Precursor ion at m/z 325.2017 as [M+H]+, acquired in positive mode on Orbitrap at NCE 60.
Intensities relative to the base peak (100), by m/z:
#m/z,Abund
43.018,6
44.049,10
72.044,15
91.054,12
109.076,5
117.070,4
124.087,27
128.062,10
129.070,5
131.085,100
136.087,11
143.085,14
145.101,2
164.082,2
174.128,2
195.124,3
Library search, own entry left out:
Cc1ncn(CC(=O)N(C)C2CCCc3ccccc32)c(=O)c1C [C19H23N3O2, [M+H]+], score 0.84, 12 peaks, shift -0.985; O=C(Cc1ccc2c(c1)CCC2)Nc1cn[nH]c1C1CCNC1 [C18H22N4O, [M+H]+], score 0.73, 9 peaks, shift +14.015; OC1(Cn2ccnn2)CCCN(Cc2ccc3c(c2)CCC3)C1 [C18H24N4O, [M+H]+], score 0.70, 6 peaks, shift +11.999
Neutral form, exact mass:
324.1950
State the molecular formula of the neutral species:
C19H24N4O
Assign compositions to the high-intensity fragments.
131.085 C10H11+; 124.087 C6H10N3+; 72.044 C3H6NO+
Contained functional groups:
amide; benzene ring
SMILES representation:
CN(C(=O)Cn1nnc2c1CCCC2)C1CCCc2ccccc21
